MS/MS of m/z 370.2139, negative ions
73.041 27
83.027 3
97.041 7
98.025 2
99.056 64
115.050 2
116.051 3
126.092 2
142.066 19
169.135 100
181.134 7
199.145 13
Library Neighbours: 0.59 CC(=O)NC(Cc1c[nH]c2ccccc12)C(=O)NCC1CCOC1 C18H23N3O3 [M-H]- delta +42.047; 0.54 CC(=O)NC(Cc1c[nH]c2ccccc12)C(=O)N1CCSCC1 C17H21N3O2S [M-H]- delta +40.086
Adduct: [M-H]-
Candidate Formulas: C12H31FN7O3P (+0.5 ppm), C21H29N3O3 (+0.8 ppm), C14H29N9OS (-1.1 ppm), C15H30N7O2P (+3.5 ppm), C21H32ClF2N (+5.5 ppm); 40 CHNOPSFCl formulas within 10 ppm
Formula: C21H29N3O3
Precursor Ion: C21H28N3O3-
Fragments: 199.145 C10H19N2O2-, 181.134 C10H17N2O-, 169.135 C9H17N2O-, 142.066 C10H8N-, 99.056 C4H7N2O-, 97.041 C4H5N2O-, 83.027 C3H3N2O-
Smiles: CC(=O)NC(Cc1c[nH]c2ccccc12)C(=O)NC(C)CCC1CCCO1
Instrument: Bruker timsTOF Pro 2
Collision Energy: 60 eV
Ccs: 191.0
